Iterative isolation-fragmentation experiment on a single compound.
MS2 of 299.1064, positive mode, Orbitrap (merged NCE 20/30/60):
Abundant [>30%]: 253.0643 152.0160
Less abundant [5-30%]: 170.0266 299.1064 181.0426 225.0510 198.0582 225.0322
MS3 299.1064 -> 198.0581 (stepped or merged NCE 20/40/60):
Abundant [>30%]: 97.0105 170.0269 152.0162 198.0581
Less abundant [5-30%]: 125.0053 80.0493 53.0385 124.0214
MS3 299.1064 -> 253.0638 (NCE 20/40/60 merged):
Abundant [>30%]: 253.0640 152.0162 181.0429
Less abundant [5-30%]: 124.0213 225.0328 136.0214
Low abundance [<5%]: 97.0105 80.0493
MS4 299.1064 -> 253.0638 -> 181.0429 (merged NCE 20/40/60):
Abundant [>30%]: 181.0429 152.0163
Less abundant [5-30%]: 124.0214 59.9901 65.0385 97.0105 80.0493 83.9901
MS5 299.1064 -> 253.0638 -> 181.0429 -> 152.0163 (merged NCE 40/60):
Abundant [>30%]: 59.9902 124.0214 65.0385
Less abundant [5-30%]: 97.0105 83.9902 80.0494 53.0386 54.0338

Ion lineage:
C13H19N2O4S+ -(C4H7NO2)-> C9H12NO2S+
C13H19N2O4S+ -(C2H6O)-> C11H13N2O3S+ -(C3H4O2)-> C8H9N2OS+ -(CH3N)-> C7H6NOS+
Name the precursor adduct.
[M+H]+
Neutral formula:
C13H18N2O4S
Assigned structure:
CCOC(=O)c1c(N)sc2c1CCN(C(=O)OCC)C2
